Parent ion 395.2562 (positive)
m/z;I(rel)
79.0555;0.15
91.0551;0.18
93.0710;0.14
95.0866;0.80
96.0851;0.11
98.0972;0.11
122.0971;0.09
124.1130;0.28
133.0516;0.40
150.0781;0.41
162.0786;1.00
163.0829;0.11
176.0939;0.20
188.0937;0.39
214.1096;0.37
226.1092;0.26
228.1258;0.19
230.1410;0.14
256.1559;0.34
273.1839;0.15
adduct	[M+H]+
neutral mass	394.2481
formula	C22H30N6O
groups	amide; piperidine; pyrazole; pyrimidine
name	2-(cyclohex-1-en-1-yl)-N-[1-(1-{1-methyl-1H-pyrazolo[3,4-d]pyrimidin-4-yl}piperidin-4-yl)cyclopropyl]acetamide
smiles	Cn1ncc2c(N3CCC(C4(NC(=O)CC5=CCCCC5)CC4)CC3)ncnc21
instrument	Bruker timsTOF Pro 2
collision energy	60 eV
ccs	197.4
